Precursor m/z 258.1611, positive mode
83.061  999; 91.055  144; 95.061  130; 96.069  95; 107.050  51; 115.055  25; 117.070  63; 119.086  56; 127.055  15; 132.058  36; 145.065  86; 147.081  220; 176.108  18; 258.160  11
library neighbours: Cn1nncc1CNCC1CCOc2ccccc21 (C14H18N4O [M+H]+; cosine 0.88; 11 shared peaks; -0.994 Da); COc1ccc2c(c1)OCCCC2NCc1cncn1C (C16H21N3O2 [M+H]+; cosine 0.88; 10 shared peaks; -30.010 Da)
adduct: [M+H]+
formula: C15H19N3O
fragments: 147.081 C10H11O+; 145.065 C10H9O+; 119.086 C9H11+; 117.070 C9H9+; 96.069 C5H8N2+; 95.061 C5H7N2+; 91.055 C7H7+; 83.061 C4H7N2+
diagnostic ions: 91.055 = benzyl/tropylium
smiles: C1(CNCc2cncn2C)CCOc2ccccc21
instrument: Bruker timsTOF Pro 2
collision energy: 40 eV
